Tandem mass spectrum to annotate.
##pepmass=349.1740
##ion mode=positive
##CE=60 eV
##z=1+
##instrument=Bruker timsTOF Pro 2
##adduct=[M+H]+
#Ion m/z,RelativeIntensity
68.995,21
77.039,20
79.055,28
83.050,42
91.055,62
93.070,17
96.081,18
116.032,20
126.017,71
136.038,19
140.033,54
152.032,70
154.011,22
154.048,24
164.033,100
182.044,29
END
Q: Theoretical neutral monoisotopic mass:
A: 348.1661
Q: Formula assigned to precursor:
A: C16H24F3N2O3+
Q: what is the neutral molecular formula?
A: C16H23F3N2O3
Q: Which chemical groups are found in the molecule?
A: amide, piperidine, trifluoromethyl
Q: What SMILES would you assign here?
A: FC(F)(F)C(=O)NC1CCOC1C1CCN(C(=O)C2(C)CC2)CC1
